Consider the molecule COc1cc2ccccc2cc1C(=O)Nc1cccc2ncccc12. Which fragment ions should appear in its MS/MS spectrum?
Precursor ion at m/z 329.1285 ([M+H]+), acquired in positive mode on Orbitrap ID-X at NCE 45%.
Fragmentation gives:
129.069 (2), 144.068 (6), 146.060 (16), 171.055 (15), 185.059 (100), 313.097 (2), 314.105 (36), 329.128 (14)
